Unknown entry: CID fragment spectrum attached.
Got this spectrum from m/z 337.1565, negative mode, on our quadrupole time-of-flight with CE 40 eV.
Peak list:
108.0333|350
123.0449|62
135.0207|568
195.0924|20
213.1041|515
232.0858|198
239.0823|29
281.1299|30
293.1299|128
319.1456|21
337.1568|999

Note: [M-H]- assumed; M = 337.1565 + 1.0073 = 338.1638 Da.
45 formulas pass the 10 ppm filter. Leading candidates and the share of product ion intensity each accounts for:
C20H22N2O3 +2.2 ppm, 100%
C14H23N6O2P +5.2 ppm, 100%
C13H19FN8O2 +6.7 ppm, 100%
Coverage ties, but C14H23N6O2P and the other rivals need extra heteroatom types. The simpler C20H22N2O3 is right (+2.2 ppm; RDBE 11).
Assign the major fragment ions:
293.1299 C18H17N2O2-, loss of C2H4O
232.0858 C12H12N2O3-, loss of C8H9
213.1041 C13H13N2O-, loss of C7H8O2
135.0207 C6H3N2O2-, loss of C14H18O
108.0333 C5H4N2O-, loss of C15H17O2
Confirmed: c1cc(NC(=O)C2CC3CCC2O3)cnc1Oc1cccc(C)c1C (C20H22N2O3).
